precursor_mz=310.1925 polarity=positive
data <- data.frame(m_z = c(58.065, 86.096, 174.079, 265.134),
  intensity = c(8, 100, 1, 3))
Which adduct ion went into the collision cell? [M+H]+
Possible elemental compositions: C16H24FN3O2 (-0.1 ppm), C19H23N3O (+3.6 ppm), C13H25F2N3O3 (-3.8 ppm); 8 CHNOPSFCl formulas within 5 ppm
What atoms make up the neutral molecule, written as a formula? C19H23N3O
Any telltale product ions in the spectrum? 58.065 = dimethyliminium
Can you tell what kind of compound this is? Benzopyrazoles / Indazoles
SMILES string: CN(C)CCCOc1nn(Cc2ccccc2)c2ccccc12
Substance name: Benzydamine
Instrument: Orbitrap ID-X
Collision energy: 30% (normalized)
